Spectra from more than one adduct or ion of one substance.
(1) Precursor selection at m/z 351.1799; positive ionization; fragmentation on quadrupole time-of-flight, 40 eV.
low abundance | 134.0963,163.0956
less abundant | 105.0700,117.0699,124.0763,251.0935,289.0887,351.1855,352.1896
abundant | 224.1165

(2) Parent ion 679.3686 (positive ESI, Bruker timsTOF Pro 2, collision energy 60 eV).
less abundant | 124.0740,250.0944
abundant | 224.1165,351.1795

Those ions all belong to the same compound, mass 328.1907 from 351.1799 as [M+Na]+; 328.1897 from 679.3686 as [2M+Na]+.
Question: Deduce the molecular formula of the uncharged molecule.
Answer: C18H24N4O2
Question: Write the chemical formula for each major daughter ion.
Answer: from the [M+Na]+ precursor, 251.0935 C14H11N4O+, 224.1165 C12H15N3Na+, 163.0956 C6H12N4Na+, 105.0700 C8H9+
Question: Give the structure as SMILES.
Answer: Cc1cc(C)cc(-n2nc(NC(=O)NCC3CCCO3)cc2C)c1
